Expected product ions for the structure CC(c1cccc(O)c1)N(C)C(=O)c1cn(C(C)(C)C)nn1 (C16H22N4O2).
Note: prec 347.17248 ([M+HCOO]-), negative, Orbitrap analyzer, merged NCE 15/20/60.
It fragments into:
44.99770 55
65.99797 3
119.04966 12
144.04483 3
148.07608 2
158.06049 3
159.06828 2
201.06625 4
216.13854 3
273.16015 21
301.16633 100
